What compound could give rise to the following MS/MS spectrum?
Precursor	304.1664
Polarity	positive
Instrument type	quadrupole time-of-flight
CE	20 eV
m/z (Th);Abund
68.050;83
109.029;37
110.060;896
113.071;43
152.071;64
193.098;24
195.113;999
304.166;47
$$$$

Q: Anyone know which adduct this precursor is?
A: [M+H]+
Q: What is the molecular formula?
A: C16H21N3O3
Q: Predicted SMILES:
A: Cc1ccoc1C(=O)N1CCN(Cc2c(C)noc2C)CC1
Q: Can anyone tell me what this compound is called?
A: 1-[(3,5-dimethyl-1,2-oxazol-4-yl)methyl]-4-(3-methylfuran-2-carbonyl)piperazine
